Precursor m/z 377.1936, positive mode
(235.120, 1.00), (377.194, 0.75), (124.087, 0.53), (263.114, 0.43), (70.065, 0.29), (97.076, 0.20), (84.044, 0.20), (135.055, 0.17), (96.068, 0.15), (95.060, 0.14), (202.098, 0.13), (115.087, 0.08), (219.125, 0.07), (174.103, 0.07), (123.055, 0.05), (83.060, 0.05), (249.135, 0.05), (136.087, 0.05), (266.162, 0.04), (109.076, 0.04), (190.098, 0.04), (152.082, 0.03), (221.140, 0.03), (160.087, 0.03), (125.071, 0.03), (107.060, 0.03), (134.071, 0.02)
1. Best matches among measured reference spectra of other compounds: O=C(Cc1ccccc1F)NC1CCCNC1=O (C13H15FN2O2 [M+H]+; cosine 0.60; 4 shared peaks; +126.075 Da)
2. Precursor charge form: [M+H]+
3. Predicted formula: C17H24N6O4
4. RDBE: 9
5. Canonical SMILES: Cn1cncc1CC(NC(=O)C1CCC(=O)N1)C(=O)N1CCCC1C(N)=O
6. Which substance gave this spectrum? L-Prolinamide,5-oxo-L-prolyl-3-methyl-L-histidyl-
7. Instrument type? Orbitrap ID-X
8. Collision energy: stepped or merged NCE 20/45/60
